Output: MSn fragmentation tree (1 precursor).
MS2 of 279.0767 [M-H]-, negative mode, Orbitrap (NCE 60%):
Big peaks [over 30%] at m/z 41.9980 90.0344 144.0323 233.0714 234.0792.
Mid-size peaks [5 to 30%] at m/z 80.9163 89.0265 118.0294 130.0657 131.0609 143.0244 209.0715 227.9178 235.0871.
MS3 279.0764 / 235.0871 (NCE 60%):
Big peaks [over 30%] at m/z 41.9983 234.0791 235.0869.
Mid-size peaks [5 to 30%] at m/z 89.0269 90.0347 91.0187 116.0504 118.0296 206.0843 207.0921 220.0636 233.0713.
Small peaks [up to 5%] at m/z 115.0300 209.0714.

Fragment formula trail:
C16H11N2O3-, minus CO2 gives C15H11N2O-
{"formula": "C16H12N2O3", "smiles": "Cc1ccc(-c2noc(-c3ccc(C(=O)O)cc3)n2)cc1"}
